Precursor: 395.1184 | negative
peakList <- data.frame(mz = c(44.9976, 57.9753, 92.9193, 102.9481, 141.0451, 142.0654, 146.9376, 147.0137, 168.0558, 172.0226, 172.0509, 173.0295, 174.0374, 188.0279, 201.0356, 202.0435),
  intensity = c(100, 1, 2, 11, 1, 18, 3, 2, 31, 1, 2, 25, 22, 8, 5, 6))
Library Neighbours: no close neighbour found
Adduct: [M+HCOO]-
Candidate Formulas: C19H18N4OS (+0.2 ppm), C12H21F3O8 (+3.8 ppm), C21H19ClN2O (+4.6 ppm); 45 CHNOPSFCl formulas within 5 ppm
Formula: C19H18N4OS
Smiles: n1ccc(-c2ccc(SCC(=O)NCc3ccc(C)cc3)nn2)cc1
Instrument: Orbitrap ID-X
Collision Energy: NCE 60
